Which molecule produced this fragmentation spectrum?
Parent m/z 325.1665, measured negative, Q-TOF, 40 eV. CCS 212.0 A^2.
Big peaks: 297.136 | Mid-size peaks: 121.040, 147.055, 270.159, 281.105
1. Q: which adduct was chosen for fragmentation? [M-H]-
2. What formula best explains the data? C18H22N4O2
3. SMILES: CN(C)c1ccc(C(=O)NCc2cc(=O)[nH]c(C3CCC3)n2)cc1
4. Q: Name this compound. N-[(2-cyclobutyl-6-oxo-1,6-dihydropyrimidin-4-yl)methyl]-4-(dimethylamino)benzamide
